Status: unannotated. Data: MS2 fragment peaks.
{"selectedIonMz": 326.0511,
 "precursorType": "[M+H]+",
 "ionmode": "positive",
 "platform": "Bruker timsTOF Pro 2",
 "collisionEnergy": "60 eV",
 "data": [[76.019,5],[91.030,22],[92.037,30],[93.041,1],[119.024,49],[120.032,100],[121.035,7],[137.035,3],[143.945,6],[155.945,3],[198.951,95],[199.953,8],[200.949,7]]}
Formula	C13H16BrN3O2
Smiles	C=C(C)CN(CC)C(=O)C(=O)Nc1cncc(Br)c1
